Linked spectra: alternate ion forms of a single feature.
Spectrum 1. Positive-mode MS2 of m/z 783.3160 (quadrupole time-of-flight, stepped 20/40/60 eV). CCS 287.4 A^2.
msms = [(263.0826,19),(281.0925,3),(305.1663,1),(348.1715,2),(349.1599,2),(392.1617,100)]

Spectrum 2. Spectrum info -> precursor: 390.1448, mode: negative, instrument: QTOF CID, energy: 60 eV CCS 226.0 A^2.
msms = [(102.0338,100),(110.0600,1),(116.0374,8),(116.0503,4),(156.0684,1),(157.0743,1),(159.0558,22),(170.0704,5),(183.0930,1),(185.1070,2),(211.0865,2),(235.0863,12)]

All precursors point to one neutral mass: 391.1544 from 783.3160 as [2M+H]+; 391.1521 from 390.1448 as [M-H]-.
1. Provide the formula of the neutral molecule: C22H21N3O4
2. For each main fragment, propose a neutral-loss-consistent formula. from the [M-H]- precursor, 235.0863 C15H11N2O-; 170.0704 C10H8N3-; 159.0558 C9H7N2O-; 116.0503 C8H6N-; 102.0338 C7H4N-
3. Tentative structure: Cc1ccc(-c2nnc(-c3ccc(C(=O)N4CCCCC4C(=O)O)cc3)o2)cc1
4. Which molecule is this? (2R)-1-{4-[5-(4-methylphenyl)-1,3,4-oxadiazol-2-yl]benzoyl}piperidine-2-carboxylic acid
